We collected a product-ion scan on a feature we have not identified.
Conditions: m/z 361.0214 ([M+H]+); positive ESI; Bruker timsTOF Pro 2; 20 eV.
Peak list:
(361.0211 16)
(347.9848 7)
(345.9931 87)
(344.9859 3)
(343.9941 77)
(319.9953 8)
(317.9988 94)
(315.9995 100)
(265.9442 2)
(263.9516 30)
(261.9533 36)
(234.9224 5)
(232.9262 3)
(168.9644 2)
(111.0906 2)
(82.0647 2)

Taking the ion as [M+H]+, the neutral mass is 361.0214 - 1.0073 = 360.0141 Da.
Elemental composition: C13H17BrN2O3S, -0.6 ppm, RDBE 6.
Peak-by-peak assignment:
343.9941 C13H15BrNO3S+, loss of ammonia (H3N)
315.9995 C12H15BrNO2S+, loss of formamide (or NH3 + CO) (CH3NO)
261.9533 C8H9BrNO2S+, loss of C5H9NO
232.9262 C7H6BrO2S+, loss of C6H12N2O
Putative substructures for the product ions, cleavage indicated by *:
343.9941 *C(=O)C1CCN(S(=O)(=O)c2ccc(Br)c(C)c2)CC1
315.9995 *C1CCN(S(=O)(=O)c2ccc(Br)c(C)c2)CC1
232.9262 *S(=O)(=O)c1ccc(Br)c(C)c1
Final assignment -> 1-(4-bromo-3-methylbenzenesulfonyl)piperidine-4-carboxamide, C13H17BrN2O3S, Cc1cc(S(=O)(=O)N2CCC(C(N)=O)CC2)ccc1Br
